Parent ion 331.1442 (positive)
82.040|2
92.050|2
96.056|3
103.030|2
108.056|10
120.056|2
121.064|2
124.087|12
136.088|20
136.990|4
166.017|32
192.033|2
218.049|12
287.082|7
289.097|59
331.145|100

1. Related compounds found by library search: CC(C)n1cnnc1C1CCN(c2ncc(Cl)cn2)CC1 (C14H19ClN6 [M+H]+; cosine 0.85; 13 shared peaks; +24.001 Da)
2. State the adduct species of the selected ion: [M+H]+
3. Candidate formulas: C15H23ClF4O (-1.3 ppm), C14H18N8S (-1.8 ppm), C16H19ClN6 (+2.9 ppm), C20H23ClO2 (-5.3 ppm); 58 CHNOPSFCl formulas within 10 ppm
4. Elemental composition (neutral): C16H19ClN6
5. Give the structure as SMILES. c1(C#N)cnc(N2CCC(c3nncn3C(C)C)CC2)c(Cl)c1
6. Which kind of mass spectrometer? Bruker timsTOF Pro 2
7. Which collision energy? stepped 20/40/60 eV
8. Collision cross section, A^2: 178.9
